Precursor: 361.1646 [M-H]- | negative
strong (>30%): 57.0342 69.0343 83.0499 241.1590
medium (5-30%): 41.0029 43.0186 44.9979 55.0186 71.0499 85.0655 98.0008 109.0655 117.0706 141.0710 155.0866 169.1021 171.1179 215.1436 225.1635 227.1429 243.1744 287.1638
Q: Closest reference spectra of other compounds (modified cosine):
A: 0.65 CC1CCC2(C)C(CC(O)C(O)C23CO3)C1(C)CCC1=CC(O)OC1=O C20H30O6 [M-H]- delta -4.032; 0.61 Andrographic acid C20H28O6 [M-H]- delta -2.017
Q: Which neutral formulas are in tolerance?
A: C17H18N10 (+0.8 ppm), C21H27FO2S (+0.8 ppm), C11H25F3N6O2S (+1.9 ppm), C20H26O6 (-2.9 ppm); 33 CHNOPSFCl formulas within 5 ppm
Q: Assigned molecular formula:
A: C20H26O6
Q: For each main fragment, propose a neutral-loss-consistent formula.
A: 243.1744 C17H23O-, 241.1590 C17H21O-, 83.0499 C5H7O-, 69.0343 C4H5O-, 57.0342 C3H5O-
Q: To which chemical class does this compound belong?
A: Prenol lipids / Terpene lactones
Q: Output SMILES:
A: C1CC(C)C(C)(CCC2=CC(=O)OC2O)C2CC(O)C=C3C(=O)OCC132
Q: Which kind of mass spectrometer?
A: Orbitrap ID-X
Q: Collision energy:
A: 60% (normalized)
